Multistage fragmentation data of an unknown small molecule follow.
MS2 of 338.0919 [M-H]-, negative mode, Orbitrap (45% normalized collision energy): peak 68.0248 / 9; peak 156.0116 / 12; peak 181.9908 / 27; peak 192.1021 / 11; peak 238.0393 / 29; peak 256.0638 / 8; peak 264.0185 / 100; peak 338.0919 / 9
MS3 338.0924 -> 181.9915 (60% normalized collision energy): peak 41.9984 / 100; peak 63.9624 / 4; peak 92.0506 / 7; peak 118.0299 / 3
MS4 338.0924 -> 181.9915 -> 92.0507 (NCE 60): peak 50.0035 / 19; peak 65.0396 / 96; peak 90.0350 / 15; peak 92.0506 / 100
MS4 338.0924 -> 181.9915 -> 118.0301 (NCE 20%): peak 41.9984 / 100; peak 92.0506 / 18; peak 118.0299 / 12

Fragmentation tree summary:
C13H16N5O4S- -(C6H12N4O)-> C7H4NO3S- -(O2S)-> C7H4NO-
Neutral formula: C13H17N5O4S. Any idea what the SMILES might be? CCCCOC(=O)Nc1ccc(S(=O)(=O)Nn2cnnc2)cc1.
